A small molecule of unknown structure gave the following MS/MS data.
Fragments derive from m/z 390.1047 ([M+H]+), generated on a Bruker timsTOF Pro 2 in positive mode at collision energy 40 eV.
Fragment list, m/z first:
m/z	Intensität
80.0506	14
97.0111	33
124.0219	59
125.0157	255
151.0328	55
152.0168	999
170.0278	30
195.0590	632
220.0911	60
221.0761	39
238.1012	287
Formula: C19H20ClN3O2S
Smiles: O=C(Cc1ccccc1Cl)N1CCN(C(=O)c2csc(C3CC3)n2)CC1
